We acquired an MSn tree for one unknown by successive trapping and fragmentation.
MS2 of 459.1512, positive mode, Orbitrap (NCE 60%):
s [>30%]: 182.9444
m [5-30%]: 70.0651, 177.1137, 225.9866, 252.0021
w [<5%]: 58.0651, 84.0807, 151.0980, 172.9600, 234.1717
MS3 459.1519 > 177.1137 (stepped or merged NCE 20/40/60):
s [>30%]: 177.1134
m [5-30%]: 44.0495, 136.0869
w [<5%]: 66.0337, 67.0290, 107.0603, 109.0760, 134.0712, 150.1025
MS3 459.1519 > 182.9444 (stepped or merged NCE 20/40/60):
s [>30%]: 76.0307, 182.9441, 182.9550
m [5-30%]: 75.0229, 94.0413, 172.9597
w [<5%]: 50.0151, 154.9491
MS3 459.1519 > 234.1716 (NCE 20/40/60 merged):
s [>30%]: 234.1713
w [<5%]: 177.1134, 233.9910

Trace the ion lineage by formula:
C21H28BrN6O+ -(C12H15BrN2O)-> C9H13N4+
C21H28BrN6O+ -(C14H24N6)-> C7H4BrO+
C21H28BrN6O+ -(C9H8BrNO)-> C12H20N5+
Adduct: [M+H]+
Formula: C21H27BrN6O
Class: Organoheterocyclic compounds > Diazinanes > Piperazines
Smiles: Cc1cc(N2CCN(C)CC2)nc(N2CCN(C(=O)c3ccc(Br)cc3)CC2)n1
